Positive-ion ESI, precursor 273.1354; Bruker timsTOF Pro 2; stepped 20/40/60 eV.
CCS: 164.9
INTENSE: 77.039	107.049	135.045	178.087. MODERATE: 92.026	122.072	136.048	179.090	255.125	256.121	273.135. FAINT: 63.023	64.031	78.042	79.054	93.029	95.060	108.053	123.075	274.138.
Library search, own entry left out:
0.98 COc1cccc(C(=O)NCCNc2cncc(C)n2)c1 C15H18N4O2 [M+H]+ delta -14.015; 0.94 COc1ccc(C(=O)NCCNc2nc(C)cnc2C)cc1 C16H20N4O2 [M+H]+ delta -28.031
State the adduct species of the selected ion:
[M+H]+
What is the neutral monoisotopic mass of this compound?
272.1273
Possible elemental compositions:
C8H22Cl2N6 (-0.6 ppm), C6H18ClFN8O (+1.9 ppm), C14H16N4O2 (+2.9 ppm), C14H24OS2 (+4.7 ppm), C9H22FN2O4P (-7.3 ppm); 19 CHNOPSFCl formulas within 10 ppm
Elemental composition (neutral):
C14H16N4O2
Which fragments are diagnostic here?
135.045 = methylenedioxybenzyl or methoxybenzoyl; 77.039 = phenyl
Identify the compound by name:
3-methoxy-N-{2-[(pyrazin-2-yl)amino]ethyl}benzamide
Suggested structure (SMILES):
COc1cccc(C(=O)NCCNc2cnccn2)c1
